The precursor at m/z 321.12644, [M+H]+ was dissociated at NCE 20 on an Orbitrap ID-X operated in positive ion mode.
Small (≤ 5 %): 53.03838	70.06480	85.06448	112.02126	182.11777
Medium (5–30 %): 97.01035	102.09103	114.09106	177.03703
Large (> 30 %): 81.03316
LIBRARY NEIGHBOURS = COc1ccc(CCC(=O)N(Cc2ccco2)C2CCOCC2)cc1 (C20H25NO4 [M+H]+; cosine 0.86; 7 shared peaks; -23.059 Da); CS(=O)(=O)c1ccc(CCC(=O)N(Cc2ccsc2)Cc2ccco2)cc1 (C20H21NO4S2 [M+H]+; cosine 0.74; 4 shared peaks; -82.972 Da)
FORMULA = C16H20N2O3S
PRECURSOR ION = C16H21N2O3S+
FRAGMENTS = 114.09106 C6H12NO+; 97.01035 C5H5S+; 81.03316 C5H5O+
GROUPS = urea; furan; thiophene
SMILES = N(Cc1ccco1)(C(=O)NCc1cccs1)C1CCOCC1
